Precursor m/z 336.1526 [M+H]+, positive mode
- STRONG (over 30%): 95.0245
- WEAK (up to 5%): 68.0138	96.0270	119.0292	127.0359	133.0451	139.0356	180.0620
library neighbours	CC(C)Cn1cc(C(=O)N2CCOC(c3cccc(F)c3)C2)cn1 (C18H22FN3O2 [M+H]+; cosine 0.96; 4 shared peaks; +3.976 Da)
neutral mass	335.1445
formula	C17H19F2N3O2
smiles	c1c(C(=O)N2CCOC(c3ccc(F)c(F)c3)C2)cnn1C(C)C
name	2-(3,4-difluorophenyl)-4-[1-(propan-2-yl)-1H-pyrazole-4-carbonyl]morpholine
instrument	Bruker timsTOF Pro 2
collision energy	60 eV
ccs	181.7
